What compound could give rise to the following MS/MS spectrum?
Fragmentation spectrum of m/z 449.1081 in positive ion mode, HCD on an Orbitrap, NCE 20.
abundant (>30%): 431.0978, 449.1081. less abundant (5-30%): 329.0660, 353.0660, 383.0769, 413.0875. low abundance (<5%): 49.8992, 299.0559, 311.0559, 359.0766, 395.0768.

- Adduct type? [M+H]+
- Provide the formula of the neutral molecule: C21H20O11
- Report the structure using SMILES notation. O=c1cc(-c2ccc(O)c(O)c2)oc2c(C3OC(CO)C(O)C(O)C3O)c(O)cc(O)c12
- Known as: Orientin
- Has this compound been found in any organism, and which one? Passiflora incarnata, Vitex polygama, Trollius chinensis, among others
